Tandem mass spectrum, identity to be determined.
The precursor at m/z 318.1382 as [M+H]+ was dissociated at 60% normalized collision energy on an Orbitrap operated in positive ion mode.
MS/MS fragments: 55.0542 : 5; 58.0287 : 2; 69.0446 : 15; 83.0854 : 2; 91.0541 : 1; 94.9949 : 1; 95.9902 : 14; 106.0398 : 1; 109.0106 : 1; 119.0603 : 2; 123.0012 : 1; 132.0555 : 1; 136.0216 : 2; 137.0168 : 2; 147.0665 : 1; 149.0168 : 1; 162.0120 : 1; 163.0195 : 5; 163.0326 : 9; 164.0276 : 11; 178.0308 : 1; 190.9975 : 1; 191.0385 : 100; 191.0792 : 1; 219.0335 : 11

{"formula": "C15H19N5OS", "smiles": "O=C(CSc1ccc(-n2cccn2)nn1)NC1CCCCC1"}
